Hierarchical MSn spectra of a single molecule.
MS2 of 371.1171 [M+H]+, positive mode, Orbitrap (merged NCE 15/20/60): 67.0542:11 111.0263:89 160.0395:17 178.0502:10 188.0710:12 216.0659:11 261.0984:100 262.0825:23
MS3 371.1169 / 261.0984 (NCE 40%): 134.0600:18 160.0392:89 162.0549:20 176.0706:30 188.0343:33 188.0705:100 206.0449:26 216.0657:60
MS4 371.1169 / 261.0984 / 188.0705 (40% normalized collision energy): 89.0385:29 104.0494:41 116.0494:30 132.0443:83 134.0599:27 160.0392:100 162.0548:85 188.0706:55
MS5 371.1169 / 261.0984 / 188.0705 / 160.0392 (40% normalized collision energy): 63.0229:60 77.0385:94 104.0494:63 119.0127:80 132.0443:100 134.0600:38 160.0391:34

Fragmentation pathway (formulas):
C18H19N4O3S+, minus C6H6S gives C12H13N4O3+
Suggest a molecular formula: C18H18N4O3S. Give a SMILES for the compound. Cc1c(C(=O)NC(C)c2ccsc2)nnn1-c1ccc2c(c1)OCCO2.
